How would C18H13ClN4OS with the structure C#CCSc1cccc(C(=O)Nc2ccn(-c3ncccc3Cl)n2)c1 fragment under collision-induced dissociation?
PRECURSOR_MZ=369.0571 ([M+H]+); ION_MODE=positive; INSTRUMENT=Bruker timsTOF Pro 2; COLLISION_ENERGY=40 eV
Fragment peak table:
**s above 30% of base peak** 312.0236, 147.0265, 137.0059, 135.9982
**m 5-30%** 351.0471, 330.0338, 175.0215, 109.0108
Ion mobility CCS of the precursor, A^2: 189.5
